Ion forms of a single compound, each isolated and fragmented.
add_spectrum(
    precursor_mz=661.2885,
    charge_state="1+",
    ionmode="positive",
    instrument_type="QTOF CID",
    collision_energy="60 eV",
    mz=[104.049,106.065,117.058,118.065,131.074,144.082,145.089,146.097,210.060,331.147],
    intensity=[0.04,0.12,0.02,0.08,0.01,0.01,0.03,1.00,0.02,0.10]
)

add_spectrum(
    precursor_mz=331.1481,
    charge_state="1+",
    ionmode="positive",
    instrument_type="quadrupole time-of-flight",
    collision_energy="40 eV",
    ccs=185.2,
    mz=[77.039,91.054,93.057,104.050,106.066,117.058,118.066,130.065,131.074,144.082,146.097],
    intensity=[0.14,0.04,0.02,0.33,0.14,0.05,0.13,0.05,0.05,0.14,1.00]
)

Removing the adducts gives 330.1406 from 661.2885 as [2M+H]+; 330.1408 from 331.1481 as [M+H]+.
- What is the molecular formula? C18H22N2O2S
- Peak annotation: from the [2M+H]+ precursor, 331.147 C18H23N2O2S+, 146.097 C10H12N+, 118.065 C8H8N+, 106.065 C7H8N+, 104.049 C7H6N+
- Elucidated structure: CCS(=O)(=O)c1ccc(NC2CCN(c3ccccc3)C2)cc1
